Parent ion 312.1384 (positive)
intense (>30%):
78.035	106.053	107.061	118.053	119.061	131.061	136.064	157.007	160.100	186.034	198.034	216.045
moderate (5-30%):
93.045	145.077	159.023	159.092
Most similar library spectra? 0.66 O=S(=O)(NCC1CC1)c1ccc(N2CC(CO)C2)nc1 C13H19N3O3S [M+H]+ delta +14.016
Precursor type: [M+H]+
Neutral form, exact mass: 311.1304
Write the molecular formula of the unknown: C14H21N3O3S
Major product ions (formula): 216.045 C7H10N3O3S+; 198.034 C7H8N3O2S+; 160.100 C10H12N2+; 136.064 C7H8N2O+; 131.061 C8H7N2+; 119.061 C7H7N2+; 118.053 C7H6N2+; 106.053 C6H6N2+
The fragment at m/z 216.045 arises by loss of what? C7H12
IHD? 6
Name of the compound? N-(cyclopropylmethyl)-6-(4-hydroxy-2-methylpyrrolidin-1-yl)pyridine-3-sulfonamide
Molecular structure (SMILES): CC1CC(O)CN1c1ccc(S(=O)(=O)NCC2CC2)cn1
Instrument: Bruker timsTOF Pro 2
Collision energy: 60 eV
Collision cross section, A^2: 179.9
